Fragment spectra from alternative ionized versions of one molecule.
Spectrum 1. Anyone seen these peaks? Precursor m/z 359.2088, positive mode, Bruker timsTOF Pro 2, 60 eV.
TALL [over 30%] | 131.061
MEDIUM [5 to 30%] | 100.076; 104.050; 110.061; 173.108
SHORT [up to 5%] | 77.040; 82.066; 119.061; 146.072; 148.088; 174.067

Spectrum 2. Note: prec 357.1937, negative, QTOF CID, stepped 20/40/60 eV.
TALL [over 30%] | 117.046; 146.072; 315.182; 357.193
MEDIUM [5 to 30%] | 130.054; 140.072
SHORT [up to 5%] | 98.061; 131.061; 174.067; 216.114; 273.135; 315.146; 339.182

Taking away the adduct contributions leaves 358.2015 from 359.2088 as [M+H]+, 358.2010 from 357.1937 as [M-H]-.
Neutral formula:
C19H26N4O3
What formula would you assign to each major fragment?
from the [M-H]- precursor, 315.182 C17H23N4O2-, 146.072 C8H8N3-, 140.072 C7H10NO2-, 130.054 C8H6N2-, 117.046 C7H5N2-
Which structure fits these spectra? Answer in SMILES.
CC(=O)N1CCCC(O)(C(=O)NCc2nc3ccccc3n2C(C)C)C1
